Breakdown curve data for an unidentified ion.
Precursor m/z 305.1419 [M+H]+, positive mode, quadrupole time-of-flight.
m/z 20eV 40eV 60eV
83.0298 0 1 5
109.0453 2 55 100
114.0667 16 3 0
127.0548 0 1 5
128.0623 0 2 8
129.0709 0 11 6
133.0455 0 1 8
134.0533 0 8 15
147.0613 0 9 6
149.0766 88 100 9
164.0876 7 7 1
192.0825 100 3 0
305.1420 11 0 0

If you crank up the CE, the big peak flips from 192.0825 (C11H11FNO+) to 109.0453 (C7H6F+).
fragments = 192.0825 C11H11FNO+; 149.0766 C10H10F+; 134.0533 C9H7F+; 114.0667 C4H8N3O+; 109.0453 C7H6F+
formula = C15H17FN4O2
smiles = Cc1nonc1CNC(=O)N1CCCC1c1cccc(F)c1
